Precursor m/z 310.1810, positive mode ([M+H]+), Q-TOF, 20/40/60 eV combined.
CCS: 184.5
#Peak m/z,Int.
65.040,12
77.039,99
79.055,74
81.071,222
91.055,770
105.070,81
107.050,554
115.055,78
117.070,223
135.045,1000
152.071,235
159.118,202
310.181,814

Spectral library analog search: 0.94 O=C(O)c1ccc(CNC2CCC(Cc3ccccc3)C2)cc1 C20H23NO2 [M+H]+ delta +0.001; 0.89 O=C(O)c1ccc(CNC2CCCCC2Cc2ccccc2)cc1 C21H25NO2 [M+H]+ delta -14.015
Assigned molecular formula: C20H23NO2
Major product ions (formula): 135.045 C8H7O2+, 107.050 C7H7O+, 91.055 C7H7+
Ring/double-bond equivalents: 10
What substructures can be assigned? carboxylic acid, secondary amine, benzene ring
Structure, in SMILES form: CC1(c2ccccc2)CCC(NCc2ccc(C(=O)O)cc2)C1
Annotated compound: 4-{[(3-methyl-3-phenylcyclopentyl)amino]methyl}benzoic acid
